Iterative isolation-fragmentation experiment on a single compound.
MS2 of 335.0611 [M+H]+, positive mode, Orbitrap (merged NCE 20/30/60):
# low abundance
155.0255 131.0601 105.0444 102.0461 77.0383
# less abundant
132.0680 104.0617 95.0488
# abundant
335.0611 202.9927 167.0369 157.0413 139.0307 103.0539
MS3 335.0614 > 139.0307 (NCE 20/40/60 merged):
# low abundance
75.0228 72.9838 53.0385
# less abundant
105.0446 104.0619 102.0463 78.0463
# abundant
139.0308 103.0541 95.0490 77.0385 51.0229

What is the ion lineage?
C16H16ClN2O2S+ -(C8H8N2O2S)-> C8H8Cl+
formula	C16H15ClN2O2S
smiles	Cc1cc(S(=O)(=O)n2c(C)nc3ccccc32)c(C)cc1Cl
